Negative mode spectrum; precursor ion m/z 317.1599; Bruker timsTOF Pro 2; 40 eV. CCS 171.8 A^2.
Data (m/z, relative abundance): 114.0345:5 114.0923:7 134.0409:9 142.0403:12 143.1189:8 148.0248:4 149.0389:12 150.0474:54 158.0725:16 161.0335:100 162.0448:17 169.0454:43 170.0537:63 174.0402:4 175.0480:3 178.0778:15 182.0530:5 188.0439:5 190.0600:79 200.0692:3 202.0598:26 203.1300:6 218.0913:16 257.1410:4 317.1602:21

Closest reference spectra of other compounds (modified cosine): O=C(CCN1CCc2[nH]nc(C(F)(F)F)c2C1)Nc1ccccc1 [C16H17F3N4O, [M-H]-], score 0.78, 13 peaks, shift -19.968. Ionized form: [M-H]-. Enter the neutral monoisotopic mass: 318.1667. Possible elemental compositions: C14H21F3N4O (+1.4 ppm), C9H19FN10O2 (-1.5 ppm), C13H25F3O5 (+5.6 ppm), C9H24F2N6O2S (+7.0 ppm); 28 CHNOPSFCl formulas within 10 ppm. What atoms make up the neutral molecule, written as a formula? C14H21F3N4O. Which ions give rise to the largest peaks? 218.0913 C9H11F3N3-, 202.0598 C8H7F3N3-, 190.0600 C7H7F3N3-, 178.0778 C9H9FN3-, 170.0537 C7H6F2N3-, 161.0335 C6H4F3N2-, 158.0725 C9H8N3-, 150.0474 C7H5FN3-. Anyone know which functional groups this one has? amide, tertiary amine, pyrazole, trifluoromethyl. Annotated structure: CC(C)(C)NC(=O)CCN1CCc2[nH]nc(C(F)(F)F)c2C1.
